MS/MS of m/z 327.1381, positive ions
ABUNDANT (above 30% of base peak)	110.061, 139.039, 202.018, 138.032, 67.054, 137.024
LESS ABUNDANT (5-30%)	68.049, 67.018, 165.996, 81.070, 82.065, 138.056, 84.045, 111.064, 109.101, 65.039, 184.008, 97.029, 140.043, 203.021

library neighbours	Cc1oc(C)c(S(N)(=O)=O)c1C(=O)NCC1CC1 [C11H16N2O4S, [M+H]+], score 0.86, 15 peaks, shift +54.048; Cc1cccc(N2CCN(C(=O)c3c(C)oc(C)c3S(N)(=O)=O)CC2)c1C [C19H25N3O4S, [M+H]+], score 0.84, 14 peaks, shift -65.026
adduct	[M+H]+
formula	C15H22N2O4S
precursor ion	C15H23N2O4S+
fragments	202.018 C7H8NO4S+; 165.996 C7H4NO2S+; 110.061 C6H8NO+; 68.049 C4H6N+; 67.054 C5H7+
smiles	Cc1oc(C)c(S(N)(=O)=O)c1C(=O)NCCC1=CCCCC1
instrument	Bruker timsTOF Pro 2
collision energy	60 eV
ccs	172.6
